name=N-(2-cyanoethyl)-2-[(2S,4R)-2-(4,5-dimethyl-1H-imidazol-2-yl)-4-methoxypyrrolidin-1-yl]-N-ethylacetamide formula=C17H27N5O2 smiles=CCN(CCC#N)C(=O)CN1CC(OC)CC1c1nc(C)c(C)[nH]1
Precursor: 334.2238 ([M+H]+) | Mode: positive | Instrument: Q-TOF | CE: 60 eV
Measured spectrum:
{80.0503: 100% "C5H6N+"; 147.0925: 42% "C9H11N2+"; 97.0768: 36% "C5H9N2+"; 135.0922: 12% "C8H11N2+"; 109.0769: 11% "C6H9N2+"; 132.0685: 6% "C8H8N2+"; 123.0922: 5% "C7H11N2+"; 149.1081: 5% "C9H13N2+"; 111.0927: 4% "C6H11N2+"; 78.0345: 4% "C5H4N+"; 86.0610: 4% "C4H8NO+"; 84.0453: 3% "C4H6NO+"; 112.0759: 3% "C6H10NO+"; 131.0611: 3% "C8H7N2+"; 134.0840: 2% "C8H10N2+"; 108.0453: 2% "C6H6NO+"}
Collision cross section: 177.2
